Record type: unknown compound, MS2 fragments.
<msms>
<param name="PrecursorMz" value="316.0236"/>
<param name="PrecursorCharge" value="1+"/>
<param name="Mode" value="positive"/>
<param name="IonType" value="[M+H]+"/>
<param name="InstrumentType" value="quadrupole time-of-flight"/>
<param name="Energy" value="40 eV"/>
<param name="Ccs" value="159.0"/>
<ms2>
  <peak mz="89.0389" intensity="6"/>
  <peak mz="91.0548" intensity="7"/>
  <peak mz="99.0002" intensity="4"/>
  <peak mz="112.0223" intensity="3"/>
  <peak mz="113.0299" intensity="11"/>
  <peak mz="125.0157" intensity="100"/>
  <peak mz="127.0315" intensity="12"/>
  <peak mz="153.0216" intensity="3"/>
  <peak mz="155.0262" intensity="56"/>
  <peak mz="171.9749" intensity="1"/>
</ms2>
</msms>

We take [M+H]+, so the intact neutral weighs 316.0236 - 1.0073 = 315.0163 Da.
77 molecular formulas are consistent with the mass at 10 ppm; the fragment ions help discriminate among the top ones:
C10H9N3O7S +0.6 ppm, 100%
C8H11F2N3O4S2 +1.3 ppm, 100%
C11H8ClF2N5S +2.0 ppm, 100%
C13H14ClNO2S2 +2.8 ppm, 99%
C9H7F2N7S2 -2.9 ppm, 100%
Same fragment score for C13H14ClNO2S2 and C10H9N3O7S; reported formula C13H14ClNO2S2 (error +2.8 ppm, RDBE 7).
Breaking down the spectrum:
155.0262 C8H8ClO+, loss of C5H7NOS2
127.0315 C7H8Cl+, loss of C6H7NO2S2
125.0157 C7H6Cl+, loss of C6H9NO2S2; chlorobenzyl
113.0299 C5H7NS+, loss of C8H8ClO2S
91.0548 C7H7+, loss of C6H8ClNO2S2; benzyl/tropylium
Interpreted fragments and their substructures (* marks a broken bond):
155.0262 *Cc1cc(Cl)ccc1OC
127.0315 *Cc1cc(Cl)ccc1*
125.0157 *Cc1cc(Cl)ccc1*
113.0299 *Cc1csc(C)n1
Pretty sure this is COc1ccc(Cl)cc1CS(=O)Cc1csc(C)n1 - formula checks out as C13H14ClNO2S2.
